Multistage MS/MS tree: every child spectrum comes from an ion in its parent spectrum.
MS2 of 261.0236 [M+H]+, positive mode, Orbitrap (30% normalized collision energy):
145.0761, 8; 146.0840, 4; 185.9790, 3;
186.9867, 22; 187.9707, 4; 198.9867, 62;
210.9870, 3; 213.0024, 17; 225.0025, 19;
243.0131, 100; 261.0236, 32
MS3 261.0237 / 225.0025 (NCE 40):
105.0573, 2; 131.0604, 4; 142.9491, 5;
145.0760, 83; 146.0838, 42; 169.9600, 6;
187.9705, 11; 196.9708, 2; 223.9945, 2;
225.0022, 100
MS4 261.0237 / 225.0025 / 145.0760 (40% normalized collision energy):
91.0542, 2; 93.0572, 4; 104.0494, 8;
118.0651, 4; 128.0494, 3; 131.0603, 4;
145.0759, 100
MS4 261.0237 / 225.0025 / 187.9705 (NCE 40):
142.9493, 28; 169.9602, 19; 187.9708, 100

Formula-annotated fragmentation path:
C9H14BrN2O2+, minus H4O2 gives C9H10BrN2+, minus BrH gives C9H9N2+
Deduce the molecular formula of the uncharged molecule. C9H13BrN2O2. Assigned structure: c1(NC(CO)CO)ccc(Br)c(C)n1.
